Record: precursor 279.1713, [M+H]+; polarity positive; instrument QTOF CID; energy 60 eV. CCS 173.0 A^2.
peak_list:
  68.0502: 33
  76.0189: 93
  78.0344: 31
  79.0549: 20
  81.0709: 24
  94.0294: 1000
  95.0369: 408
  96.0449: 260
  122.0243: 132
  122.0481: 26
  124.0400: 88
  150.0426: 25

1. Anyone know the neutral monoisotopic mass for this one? 278.1630
2. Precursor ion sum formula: C15H23N2O3+
3. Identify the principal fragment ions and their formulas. 96.0449 C5H6NO+; 95.0369 C5H5NO+; 94.0294 C5H4NO+
4. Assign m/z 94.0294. C5H4NO+
5. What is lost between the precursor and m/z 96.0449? C10H17NO2
6. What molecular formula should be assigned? C15H22N2O3
7. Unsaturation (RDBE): 6
8. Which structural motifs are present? amide; methoxy; pyridine
9. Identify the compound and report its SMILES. COCCN(C(=O)c1cncc(O)c1)C1CCC(C)C1
